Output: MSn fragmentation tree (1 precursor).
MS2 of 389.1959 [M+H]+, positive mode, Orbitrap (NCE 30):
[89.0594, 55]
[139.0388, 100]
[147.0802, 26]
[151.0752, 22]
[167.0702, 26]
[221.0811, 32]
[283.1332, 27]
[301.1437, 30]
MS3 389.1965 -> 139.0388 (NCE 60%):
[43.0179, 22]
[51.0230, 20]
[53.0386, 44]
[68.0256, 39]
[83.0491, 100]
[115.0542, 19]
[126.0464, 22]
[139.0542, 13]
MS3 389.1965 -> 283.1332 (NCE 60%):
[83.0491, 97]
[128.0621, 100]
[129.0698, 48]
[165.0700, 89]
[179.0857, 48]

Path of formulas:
C22H29O6+ -(C15H22O3)-> C7H7O3+
C22H29O6+ -(C4H10O3)-> C18H19O3+
Deduce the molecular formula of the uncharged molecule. C22H28O6. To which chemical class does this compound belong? Pyranones and derivatives. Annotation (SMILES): COc1cc(=O)oc(C=CC=CC=CC=CC2(C)OC(C)C(C)(O)C2O)c1C. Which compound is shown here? 7-desmethylcitreoviridin. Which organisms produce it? Aspergillus terreus.
